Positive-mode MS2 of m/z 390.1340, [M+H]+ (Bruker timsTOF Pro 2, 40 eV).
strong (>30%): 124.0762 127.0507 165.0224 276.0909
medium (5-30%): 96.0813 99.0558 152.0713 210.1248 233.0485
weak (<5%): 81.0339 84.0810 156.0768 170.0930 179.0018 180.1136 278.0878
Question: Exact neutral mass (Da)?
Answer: 389.1255
Question: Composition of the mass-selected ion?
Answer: C18H21ClN5O3+
Question: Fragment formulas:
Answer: 276.0909 C14H15ClN3O+, 165.0224 C8H6ClN2+, 124.0762 C7H10NO+
Question: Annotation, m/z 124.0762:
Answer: C7H10NO+
Question: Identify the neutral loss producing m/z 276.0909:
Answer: C4H6N2O2
Question: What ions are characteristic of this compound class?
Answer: 84.0810 = tetrahydropyridinium (piperidine type)
Question: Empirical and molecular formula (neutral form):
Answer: C18H20ClN5O3
Question: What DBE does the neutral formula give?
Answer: 11
Question: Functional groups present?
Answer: amide, tertiary amine, urea, benzene ring, piperidine, aryl chloride
Question: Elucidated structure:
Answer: O=C(CN1CCCC(c2nc(-c3ccc(Cl)cc3)no2)C1)N1CCNC1=O
